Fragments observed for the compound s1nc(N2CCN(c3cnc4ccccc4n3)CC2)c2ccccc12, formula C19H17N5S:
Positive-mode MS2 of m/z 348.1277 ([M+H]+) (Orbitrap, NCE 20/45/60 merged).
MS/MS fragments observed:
s (>30%): m/z 348.1272 / 177.0482 / 172.0869
m (5-30%): m/z 147.0553 / 145.0760 / 136.0216
w (<5%): m/z 150.0372 / 129.0447
